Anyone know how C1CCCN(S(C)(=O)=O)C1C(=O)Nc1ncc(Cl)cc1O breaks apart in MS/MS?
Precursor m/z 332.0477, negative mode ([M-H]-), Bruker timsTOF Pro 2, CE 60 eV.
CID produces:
+++ (above 30% of base peak) | 143.001, 168.982, 78.987
++ (5-30%) | 63.963, 152.002, 133.004, 107.025, 155.002, 141.993, 152.987
+ (below 5%) | 117.009, 89.998, 181.017, 206.013
CCS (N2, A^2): 171.1
